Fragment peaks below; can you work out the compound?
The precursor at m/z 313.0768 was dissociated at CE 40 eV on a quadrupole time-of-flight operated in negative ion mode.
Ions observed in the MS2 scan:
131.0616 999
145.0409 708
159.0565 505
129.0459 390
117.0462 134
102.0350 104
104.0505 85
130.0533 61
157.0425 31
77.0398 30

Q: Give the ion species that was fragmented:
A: [M-H]-
Q: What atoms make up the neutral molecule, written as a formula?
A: C15H14N4O2S
Q: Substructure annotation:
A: amide, benzene ring, thiazole
Q: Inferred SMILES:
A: c1cccc2ncc(=O)n(CC(=O)NCc3ncc(C)s3)c12
